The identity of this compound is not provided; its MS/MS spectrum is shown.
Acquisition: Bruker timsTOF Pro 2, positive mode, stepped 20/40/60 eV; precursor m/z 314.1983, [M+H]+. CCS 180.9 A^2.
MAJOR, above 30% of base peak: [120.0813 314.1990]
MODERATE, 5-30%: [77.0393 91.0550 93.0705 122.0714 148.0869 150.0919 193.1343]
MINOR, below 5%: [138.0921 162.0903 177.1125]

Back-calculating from [M+H]+, 314.1983 - 1.0073 yields a neutral mass of 313.1910 Da.
Accurate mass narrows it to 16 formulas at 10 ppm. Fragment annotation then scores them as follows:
C14H24FN5O2 -1.2 ppm, 100%
C17H23N5O +2.4 ppm, 100%
C15H28N3O2P -2.8 ppm, 98%
C14H27N5OS -8.3 ppm, 100%
Parsimony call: C17H23N5O (+2.4 ppm, RDBE 9) beats C14H24FN5O2, which covers the fragments equally but needs more heteroatom kinds.
Main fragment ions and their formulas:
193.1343 C11H17N2O+, loss of C6H7N3
150.0919 C9H12NO+, loss of C8H12N4
122.0714 C6H8N3+, loss of C11H16N2O
120.0813 C8H10N+, loss of C9H14N4O
91.0550 C7H7+, loss of C10H17N5O
Candidate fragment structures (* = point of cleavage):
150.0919 *Cc1ncc(C)c(OC)c1C
120.0813 *Cc1ncc(C)c(*)c1C
Identified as c1cncc(N2CCN(Cc3ncc(C)c(OC)c3C)CC2)n1 (molecular formula C17H23N5O).
